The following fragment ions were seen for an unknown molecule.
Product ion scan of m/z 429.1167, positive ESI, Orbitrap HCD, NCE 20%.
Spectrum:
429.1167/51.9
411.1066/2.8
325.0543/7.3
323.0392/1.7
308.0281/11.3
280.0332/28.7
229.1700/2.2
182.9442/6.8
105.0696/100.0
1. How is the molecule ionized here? [M+H]+
2. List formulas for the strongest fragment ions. 325.0543 C14H18BrN2O2+; 308.0281 C14H15BrNO2+; 280.0332 C13H15BrNO+; 182.9442 C7H4BrO+; 105.0696 C8H9+
3. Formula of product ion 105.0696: C8H9+
4. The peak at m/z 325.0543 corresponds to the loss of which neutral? C8H8
5. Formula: C22H25BrN2O2
6. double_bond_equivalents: 11
7. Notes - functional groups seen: amide; benzene ring; piperidine; aryl bromide
8. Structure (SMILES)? Cc1ccccc1CNC(=O)C1(C)CCCN(C(=O)c2ccccc2Br)C1
